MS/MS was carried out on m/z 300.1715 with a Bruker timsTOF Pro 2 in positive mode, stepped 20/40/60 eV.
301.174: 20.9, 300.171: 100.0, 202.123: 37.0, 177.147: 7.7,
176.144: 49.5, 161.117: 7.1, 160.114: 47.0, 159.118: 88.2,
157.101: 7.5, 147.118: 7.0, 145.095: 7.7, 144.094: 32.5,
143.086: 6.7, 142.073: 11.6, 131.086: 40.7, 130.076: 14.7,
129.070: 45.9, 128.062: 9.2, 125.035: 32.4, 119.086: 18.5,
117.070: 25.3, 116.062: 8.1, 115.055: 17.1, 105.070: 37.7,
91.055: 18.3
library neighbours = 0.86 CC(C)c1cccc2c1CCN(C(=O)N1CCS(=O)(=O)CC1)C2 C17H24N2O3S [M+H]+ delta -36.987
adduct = [M+H]+
neutral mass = 299.1634
candidate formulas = C8H23FN7O2P (+2.5 ppm), C17H21N3O2 (+2.8 ppm), C14H25ClF3N (+4.9 ppm), C9H25N5O4S (+5.0 ppm), C10H18FN9O (+8.0 ppm); 21 CHNOPSFCl formulas within 10 ppm
formula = C17H21N3O2
fragments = 176.144 C12H18N+, 160.114 C11H14N+, 159.118 C12H15+, 131.086 C10H11+, 129.070 C10H9+
smiles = Cc1cc(NC(=O)N2CCc3c(cccc3C(C)C)C2)no1
